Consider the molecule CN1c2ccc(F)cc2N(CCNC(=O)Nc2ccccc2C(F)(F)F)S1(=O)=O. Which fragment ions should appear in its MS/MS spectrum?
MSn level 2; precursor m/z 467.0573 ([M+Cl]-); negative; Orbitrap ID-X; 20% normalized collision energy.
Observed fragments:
>30%: m/z 201.014 [C7H6FN2O2S-]
5-30%: m/z 431.083 160.038 [C7H5F3N-]
